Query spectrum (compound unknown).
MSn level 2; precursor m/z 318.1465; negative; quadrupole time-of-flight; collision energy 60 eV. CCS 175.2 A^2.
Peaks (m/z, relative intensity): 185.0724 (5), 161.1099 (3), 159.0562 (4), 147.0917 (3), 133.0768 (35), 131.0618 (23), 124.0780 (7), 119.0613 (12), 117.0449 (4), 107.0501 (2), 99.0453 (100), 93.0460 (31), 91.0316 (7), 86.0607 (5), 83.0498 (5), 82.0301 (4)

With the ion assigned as [M-H]-, the free molecule has mass 318.1465 + 1.0073 = 319.1538.
Searched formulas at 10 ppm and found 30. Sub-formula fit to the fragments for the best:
C16H21N3O4 +1.8 ppm, 100%
C10H22N7O3P +5.0 ppm, 100%
C9H18FN9O3 +6.6 ppm, 100%
Equal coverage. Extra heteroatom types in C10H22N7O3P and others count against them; C16H21N3O4 stands (+1.8 ppm, RDBE 8).
Fragment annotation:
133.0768 C8H9N2-, loss of C8H11NO4
131.0618 C8H7N2-, loss of C8H13NO4
124.0780 C7H10NO-, loss of C9H10N2O3
119.0613 C7H7N2-, loss of C9H13NO4
99.0453 C5H7O2-, loss of C11H13N3O2
93.0460 C5H5N2-, loss of C11H15NO4
91.0316 C5H3N2-, loss of C11H17NO4
Compound: 6-[3-(morpholine-4-carbonyl)piperidin-1-yl]pyridine-2-carboxylic acid. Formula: C16H21N3O4. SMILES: O=C(O)c1cccc(N2CCCC(C(=O)N3CCOCC3)C2)n1.
